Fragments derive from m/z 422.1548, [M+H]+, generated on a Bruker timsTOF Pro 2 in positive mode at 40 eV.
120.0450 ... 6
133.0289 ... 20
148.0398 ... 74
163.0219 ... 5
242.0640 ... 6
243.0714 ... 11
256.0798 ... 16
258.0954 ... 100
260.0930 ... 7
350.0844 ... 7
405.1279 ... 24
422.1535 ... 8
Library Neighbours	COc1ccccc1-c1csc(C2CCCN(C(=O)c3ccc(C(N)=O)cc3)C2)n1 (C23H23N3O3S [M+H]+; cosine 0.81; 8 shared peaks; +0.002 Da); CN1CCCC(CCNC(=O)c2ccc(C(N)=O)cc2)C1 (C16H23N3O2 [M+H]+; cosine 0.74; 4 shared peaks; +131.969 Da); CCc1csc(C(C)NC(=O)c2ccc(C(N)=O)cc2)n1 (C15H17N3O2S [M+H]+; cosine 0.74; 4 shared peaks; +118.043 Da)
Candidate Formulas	C14H23F4N3O7 (+0.7 ppm), C25H21F2NO3 (-3.4 ppm), C23H23N3O3S (+3.6 ppm), C15H24F5N3O3S (+4.0 ppm), C13H27ClF2N5O4P (+4.3 ppm); 170 CHNOPSFCl formulas within 10 ppm
Formula	C23H23N3O3S
Smiles	COc1ccccc1-c1csc(C2CCCN(C(=O)c3cccc(C(N)=O)c3)C2)n1
Name	3-{3-[4-(2-methoxyphenyl)-1,3-thiazol-2-yl]piperidine-1-carbonyl}benzamide
